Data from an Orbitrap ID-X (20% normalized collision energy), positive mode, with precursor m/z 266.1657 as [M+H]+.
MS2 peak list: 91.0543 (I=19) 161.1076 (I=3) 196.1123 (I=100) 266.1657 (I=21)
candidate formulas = C17H19N3 (+2.0 ppm), C14H20FN3O (-2.3 ppm), C7H17F2N9 (+3.5 ppm), C9H23N5O2S (+4.4 ppm), C16H24ClN (-4.9 ppm)
formula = C17H19N3
fragments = 196.1123 C14H14N+; 91.0543 C7H7+
class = Benzene and substituted derivatives / Phenylmethylamines
name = antazoline
smiles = c1ccc(CN(CC2=NCCN2)c2ccccc2)cc1
